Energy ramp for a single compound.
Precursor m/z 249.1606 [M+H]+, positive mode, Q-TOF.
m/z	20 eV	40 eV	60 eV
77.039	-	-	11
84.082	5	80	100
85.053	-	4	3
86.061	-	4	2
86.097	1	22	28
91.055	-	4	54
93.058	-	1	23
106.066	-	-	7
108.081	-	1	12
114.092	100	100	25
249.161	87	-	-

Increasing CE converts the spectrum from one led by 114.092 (C6H12NO+) to one led by 84.082 (C5H10N+).
What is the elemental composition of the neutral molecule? C14H20N2O2
Output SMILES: CCN1CCOC(C(=O)Nc2cccc(C)c2)C1
